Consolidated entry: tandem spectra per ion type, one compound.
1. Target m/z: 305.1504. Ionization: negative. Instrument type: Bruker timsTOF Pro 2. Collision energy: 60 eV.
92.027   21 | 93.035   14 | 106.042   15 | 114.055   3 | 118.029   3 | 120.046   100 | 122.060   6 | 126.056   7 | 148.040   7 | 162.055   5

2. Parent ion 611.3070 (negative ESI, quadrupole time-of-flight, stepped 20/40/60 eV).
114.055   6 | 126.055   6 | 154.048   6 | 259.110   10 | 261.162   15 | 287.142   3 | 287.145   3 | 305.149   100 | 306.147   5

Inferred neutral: 306.1577 from 305.1504 as [M-H]-, 306.1571 from 611.3070 as [2M-H]-
Empirical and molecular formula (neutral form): C16H22N2O4. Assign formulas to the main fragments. from the [M-H]- precursor, 126.056 C6H8NO2-; 120.046 C7H6NO-; 106.042 C7H6O-; 93.035 C6H5O-; 92.027 C6H4O-. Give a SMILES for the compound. CCOc1cccc(CNC(=O)CN2CCCC2C(=O)O)c1.
